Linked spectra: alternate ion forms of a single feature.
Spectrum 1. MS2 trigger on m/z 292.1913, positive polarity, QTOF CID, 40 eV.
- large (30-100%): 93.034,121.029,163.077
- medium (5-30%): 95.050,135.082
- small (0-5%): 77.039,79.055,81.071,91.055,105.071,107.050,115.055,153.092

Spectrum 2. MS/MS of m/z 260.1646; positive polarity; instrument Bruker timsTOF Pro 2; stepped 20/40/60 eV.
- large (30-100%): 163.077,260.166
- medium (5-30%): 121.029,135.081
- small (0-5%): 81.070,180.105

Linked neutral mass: 291.1840 from 292.1913 as [M+H]+, 291.1835 from 260.1646 as [M+H-CH3OH]+
Molecular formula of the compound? C17H25NO3
Key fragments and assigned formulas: from the [M+H]+ precursor, 163.077 C10H11O2+, 135.082 C9H11O+, 121.029 C7H5O2+, 95.050 C6H7O+, 93.034 C6H5O+
Which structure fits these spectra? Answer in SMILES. COCC1(CNC(=O)c2cccc(OCCC)c2)CCC1
